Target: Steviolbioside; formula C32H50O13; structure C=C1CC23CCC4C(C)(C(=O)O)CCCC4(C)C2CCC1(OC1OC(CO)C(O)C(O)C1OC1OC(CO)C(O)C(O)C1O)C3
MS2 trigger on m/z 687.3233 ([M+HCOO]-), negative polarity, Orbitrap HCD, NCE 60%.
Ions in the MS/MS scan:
(59.0135,357) <C2H3O2->; (71.0135,370) <C3H3O2->; (73.0291,130) <C3H5O2->; (83.0135,95) <C4H3O2->; (85.0292,198) <C4H5O2->; (89.0240,139) <C3H5O3->; (101.0241,322) <C4H5O3->; (113.0241,193) <C5H5O3->; (317.2104,999) <C20H29O3->; (461.2524,91) <C26H37O7->; (479.2625,989) <C26H39O8->; (641.3137,75) <C32H49O13->
